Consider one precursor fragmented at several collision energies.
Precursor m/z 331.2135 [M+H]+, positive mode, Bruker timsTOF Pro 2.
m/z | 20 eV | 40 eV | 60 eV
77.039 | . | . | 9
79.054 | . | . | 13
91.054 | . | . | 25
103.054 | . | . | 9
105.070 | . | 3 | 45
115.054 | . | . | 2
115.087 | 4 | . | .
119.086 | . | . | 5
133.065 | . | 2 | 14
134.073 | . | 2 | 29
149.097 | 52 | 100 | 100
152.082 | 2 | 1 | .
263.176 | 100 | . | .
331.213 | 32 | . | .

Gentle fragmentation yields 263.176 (C15H23N2O2+) as the main ion, while stronger fragmentation makes 149.097 (C10H13O+) the main ion.
Q: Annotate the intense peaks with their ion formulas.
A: 263.176 C15H23N2O2+; 149.097 C10H13O+; 134.073 C7H8N3+; 133.065 C9H9O+; 105.070 C8H9+; 91.054 C7H7+
Q: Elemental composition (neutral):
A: C18H26N4O2
Q: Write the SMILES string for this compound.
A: COc1c(C)cc(CN(C)C(=O)NCCCn2ccnc2)cc1C
Q: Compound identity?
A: 3-[3-(1H-imidazol-1-yl)propyl]-1-[(4-methoxy-3,5-dimethylphenyl)methyl]-1-methylurea
